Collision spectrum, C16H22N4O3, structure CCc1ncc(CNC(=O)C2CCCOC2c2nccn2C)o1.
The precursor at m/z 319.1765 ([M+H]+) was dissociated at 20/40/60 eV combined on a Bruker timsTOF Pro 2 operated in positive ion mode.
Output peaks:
107.0610	104	C6H7N2+
110.0614	152	C6H8NO+
121.0768	149	C7H9N2+
122.0841	104	C7H10N2+
149.1082	117	C9H13N2+
167.1187	704	C9H15N2O+
193.0981	999	C10H13N2O2+
319.1772	936	C16H23N4O3+
